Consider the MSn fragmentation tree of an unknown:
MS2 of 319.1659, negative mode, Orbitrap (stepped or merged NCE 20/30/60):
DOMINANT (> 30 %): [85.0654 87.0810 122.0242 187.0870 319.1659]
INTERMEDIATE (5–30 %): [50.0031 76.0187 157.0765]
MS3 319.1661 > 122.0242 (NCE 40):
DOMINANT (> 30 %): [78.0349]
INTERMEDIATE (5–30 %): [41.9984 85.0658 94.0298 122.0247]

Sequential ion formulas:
C17H23N2O4- -(C11H19NO2)-> C6H4NO2-
{"adduct": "[M-H]-", "formula": "C17H24N2O4", "smiles": "CC(C)CCOC1CCN(C(=O)c2ccc(C(=O)O)cn2)CC1"}
